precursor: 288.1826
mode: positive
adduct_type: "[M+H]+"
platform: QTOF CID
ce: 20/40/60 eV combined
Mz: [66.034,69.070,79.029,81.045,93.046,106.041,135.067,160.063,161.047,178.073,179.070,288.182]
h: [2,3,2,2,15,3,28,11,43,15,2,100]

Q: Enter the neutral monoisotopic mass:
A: 287.1746
Q: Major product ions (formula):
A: 178.073 C7H8N5O+; 161.047 C7H5N4O+; 160.063 C7H6N5+; 135.067 C6H7N4+; 69.070 C5H9+
Q: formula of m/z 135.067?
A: C6H7N4+
Q: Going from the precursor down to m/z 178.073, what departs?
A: C8H14
Q: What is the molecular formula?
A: C15H21N5O
Q: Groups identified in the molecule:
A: amide; pyrimidine
Q: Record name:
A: N-(3-cyclopentylpropyl)-7-methyl-[1,2,4]triazolo[1,5-a]pyrimidine-2-carboxamide
Q: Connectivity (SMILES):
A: Cc1ccnc2nc(C(=O)NCCCC3CCCC3)nn12
